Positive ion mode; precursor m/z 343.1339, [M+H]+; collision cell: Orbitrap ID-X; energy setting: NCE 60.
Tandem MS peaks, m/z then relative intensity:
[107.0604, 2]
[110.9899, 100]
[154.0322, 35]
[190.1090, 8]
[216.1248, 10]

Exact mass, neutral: 342.1263. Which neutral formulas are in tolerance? C13H27O6PS (+0.1 ppm), C12H20F6O4 (+0.1 ppm), C16H18N6OS (+1.0 ppm); 38 CHNOPSFCl formulas within 5 ppm. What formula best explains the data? C16H18N6OS. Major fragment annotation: 216.1248 C11H14N5+, 154.0322 C7H8NOS+, 110.9899 C5H3OS+. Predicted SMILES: Cc1cc(C)n(-c2ccc(NCCNC(=O)c3cccs3)nn2)n1. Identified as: N-(2-((6-(3,5-dimethyl-1H-pyrazol-1-yl)pyridazin-3-yl)amino)ethyl)thiophene-2-carboxamide.
